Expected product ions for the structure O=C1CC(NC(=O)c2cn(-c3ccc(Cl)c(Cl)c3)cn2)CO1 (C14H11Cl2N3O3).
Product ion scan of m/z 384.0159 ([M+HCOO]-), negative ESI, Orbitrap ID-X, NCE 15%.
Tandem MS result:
MID (5-30%) | 253.9890 [C10H6Cl2N3O-]
HIGH (30-100%) | 44.9977 [CHO2-],338.0107 [C14H10Cl2N3O3-]
